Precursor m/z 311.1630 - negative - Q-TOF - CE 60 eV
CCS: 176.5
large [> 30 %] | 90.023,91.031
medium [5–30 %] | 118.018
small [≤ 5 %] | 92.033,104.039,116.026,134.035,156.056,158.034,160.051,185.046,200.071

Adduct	[M-H]-
Formula	C16H20N6O
Smiles	c1cn(C)c(C2CN(C(=O)c3cc(C#N)c[nH]3)CCN2CC)n1
Name	5-[4-ethyl-3-(1-methyl-1H-imidazol-2-yl)piperazine-1-carbonyl]-1H-pyrrole-3-carbonitrile
